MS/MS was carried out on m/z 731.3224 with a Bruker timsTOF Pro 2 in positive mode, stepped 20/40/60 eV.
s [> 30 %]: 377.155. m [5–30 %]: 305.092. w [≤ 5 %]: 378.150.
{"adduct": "[2M+Na]+", "formula": "C17H21F3N4O", "fragments": "377.155 C17H21F3N4NaO+"}
